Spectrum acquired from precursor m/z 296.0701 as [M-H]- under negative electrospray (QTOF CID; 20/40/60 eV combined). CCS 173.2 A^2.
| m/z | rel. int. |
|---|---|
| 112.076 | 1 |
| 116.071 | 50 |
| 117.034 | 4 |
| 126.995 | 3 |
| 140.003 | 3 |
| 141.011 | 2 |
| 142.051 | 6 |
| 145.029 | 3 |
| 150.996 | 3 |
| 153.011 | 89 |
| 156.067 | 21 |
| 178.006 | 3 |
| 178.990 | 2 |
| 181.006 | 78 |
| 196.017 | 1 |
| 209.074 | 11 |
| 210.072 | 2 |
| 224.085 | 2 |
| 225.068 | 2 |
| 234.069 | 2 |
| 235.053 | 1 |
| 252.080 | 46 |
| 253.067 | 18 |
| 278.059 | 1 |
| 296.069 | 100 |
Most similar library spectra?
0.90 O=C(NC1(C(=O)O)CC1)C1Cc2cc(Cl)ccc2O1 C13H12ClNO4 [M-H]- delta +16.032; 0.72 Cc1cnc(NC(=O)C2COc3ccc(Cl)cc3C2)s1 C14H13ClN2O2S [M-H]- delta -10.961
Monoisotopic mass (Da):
297.0768
Formula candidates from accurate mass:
C14H16ClNO4 (+2.0 ppm), C12H21ClFNS2 (-4.8 ppm), C11H13FN5O2P (-5.8 ppm), C15H11N3O4 (+8.1 ppm); 46 CHNOPSFCl formulas within 10 ppm
Based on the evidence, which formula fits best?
C14H16ClNO4
Elucidated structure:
CC(C)C(NC(=O)C1Cc2cc(Cl)ccc2O1)C(=O)O
